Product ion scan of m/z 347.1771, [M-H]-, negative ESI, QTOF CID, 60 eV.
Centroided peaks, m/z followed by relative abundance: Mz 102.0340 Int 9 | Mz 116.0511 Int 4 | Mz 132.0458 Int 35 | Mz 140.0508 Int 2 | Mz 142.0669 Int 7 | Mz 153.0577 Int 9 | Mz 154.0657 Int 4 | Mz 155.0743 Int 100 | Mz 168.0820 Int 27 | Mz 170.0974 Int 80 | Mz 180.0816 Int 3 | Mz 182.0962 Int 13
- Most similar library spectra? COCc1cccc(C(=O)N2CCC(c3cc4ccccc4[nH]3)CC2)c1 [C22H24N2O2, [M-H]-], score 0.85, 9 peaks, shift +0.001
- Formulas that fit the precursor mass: C19H25FN2O3 (-1.6 ppm), C22H24N2O2 (+1.7 ppm), C17H24F4N2O (+5.5 ppm), C15H29FN4S2 (+7.5 ppm); 43 CHNOPSFCl formulas within 10 ppm
- Neutral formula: C22H24N2O2
- Rings/DBs: 12
- Predicted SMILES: COCc1ccccc1C(=O)N1CCC(c2cc3ccccc3[nH]2)CC1
